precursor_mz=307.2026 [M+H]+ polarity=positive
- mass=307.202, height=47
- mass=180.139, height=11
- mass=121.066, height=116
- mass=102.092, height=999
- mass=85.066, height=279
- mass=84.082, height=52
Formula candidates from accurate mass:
C10H26N8OS (+1.0 ppm), C17H26N2O3 (+3.2 ppm), C12H24F2N6O (-8.6 ppm), C22H26O (-9.9 ppm); 15 CHNOPSFCl formulas within 10 ppm
Neutral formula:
C17H26N2O3
Key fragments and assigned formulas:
121.066 C8H9O+; 102.092 C5H12NO+; 85.066 C5H9O+; 84.082 C5H10N+
Any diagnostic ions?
121.066 = methoxybenzyl
Key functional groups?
methoxy, urea, benzene ring
Structure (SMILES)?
COc1ccc(CCC(C)NC(=O)NCC2CCCO2)cc1
Which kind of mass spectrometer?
Bruker timsTOF Pro 2
Energy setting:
20/40/60 eV combined
Collision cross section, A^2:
169.6
